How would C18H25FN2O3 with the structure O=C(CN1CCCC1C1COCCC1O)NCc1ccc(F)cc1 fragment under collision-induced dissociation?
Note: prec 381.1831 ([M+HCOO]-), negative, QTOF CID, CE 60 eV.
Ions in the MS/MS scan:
83.050  0.33, 95.031  0.83, 95.037  0.19, 109.046  0.08, 122.041  0.37, 137.041  0.10, 150.038  0.61, 166.067  0.39, 181.079  1.00, 233.110  0.52, 261.140  0.54
Collision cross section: 186.6
